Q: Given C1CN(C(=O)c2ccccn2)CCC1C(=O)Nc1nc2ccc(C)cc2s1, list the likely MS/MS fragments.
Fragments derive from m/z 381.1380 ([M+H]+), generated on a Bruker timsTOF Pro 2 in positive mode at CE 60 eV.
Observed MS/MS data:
mz <- c(78.034, 106.029, 123.027, 135.055, 138.038, 150.025, 160.077, 165.048, 189.103)
intensity <- c(100, 35, 7, 6, 8, 10, 2, 84, 5)
CCS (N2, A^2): 185.7
